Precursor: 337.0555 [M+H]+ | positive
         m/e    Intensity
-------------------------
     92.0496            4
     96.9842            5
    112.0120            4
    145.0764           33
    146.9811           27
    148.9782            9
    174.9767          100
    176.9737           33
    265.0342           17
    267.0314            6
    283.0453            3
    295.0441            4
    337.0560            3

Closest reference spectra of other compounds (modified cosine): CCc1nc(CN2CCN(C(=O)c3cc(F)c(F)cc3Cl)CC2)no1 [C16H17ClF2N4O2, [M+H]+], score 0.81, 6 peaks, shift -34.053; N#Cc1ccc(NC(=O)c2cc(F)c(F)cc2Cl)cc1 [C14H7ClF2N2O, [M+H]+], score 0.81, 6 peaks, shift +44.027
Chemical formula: C16H11ClF2N2O2
Which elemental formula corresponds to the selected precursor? C16H12ClF2N2O2+
Substructure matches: amide; lactam; benzene ring; aryl fluoride; aryl chloride
Connectivity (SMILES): C1CN(C(=O)c2ccc(F)c(Cl)c2F)c2ccccc2NC1=O
Instrument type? Bruker timsTOF Pro 2
Collision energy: stepped 20/40/60 eV
Collision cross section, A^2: 169.6
